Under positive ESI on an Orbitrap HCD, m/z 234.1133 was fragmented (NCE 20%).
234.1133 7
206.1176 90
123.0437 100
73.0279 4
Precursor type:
[M+H-H2O]+
Monoisotopic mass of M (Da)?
251.1158
Formula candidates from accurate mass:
C14H13N5 (-2.0 ppm), C13H17NO4 (+3.3 ppm), C11H19F2NOS (+4.2 ppm); 5 CHNOPSFCl formulas within 5 ppm
Write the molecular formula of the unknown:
C13H17NO4
Note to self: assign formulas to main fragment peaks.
206.1176 C12H16NO2+; 123.0437 C7H7O2+; 73.0279 C3H5O2+
What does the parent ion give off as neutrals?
CO (carbon monoxide) to 206.1176
What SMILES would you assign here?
Cc1cc(C)c(C(=O)N2CCCCC2C(=O)O)o1
